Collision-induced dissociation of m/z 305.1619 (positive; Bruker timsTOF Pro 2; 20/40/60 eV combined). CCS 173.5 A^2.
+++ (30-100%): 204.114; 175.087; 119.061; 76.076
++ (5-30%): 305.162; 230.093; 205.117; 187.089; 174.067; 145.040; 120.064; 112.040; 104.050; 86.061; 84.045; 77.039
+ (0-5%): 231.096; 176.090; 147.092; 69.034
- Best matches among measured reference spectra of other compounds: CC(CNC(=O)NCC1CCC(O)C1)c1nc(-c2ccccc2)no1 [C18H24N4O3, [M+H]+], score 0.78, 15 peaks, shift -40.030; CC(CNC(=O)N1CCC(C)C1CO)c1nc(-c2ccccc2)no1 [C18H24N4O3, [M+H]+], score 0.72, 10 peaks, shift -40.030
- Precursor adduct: [M+H]+
- Formula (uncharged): C15H20N4O3
- Which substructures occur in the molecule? alcohol, urea, benzene ring
- Any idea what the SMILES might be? CC(O)CNC(=O)NCC(C)c1nc(-c2ccccc2)no1
